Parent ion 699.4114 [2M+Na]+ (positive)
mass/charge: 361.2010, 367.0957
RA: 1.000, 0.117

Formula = C20H26N4O
Fragments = 361.2010 C20H26N4NaO+
Instrument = Bruker timsTOF Pro 2
Collision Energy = 20 eV
Ccs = 253.6
